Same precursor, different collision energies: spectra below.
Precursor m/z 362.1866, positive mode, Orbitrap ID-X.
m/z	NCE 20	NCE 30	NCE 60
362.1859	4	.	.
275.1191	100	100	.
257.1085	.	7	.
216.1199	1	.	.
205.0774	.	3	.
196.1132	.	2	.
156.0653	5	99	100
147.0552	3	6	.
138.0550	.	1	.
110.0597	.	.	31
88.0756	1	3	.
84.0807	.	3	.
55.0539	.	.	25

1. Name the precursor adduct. [M+H]+
2. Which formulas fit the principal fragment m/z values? 275.1191 C15H16FN2O2+; 110.0597 C6H8NO+; 55.0539 C4H7+
3. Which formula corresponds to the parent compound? C19H24FN3O3
4. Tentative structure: CCCc1nc(C(=O)NCC(c2ccc(F)cc2)N2CCOCC2)co1
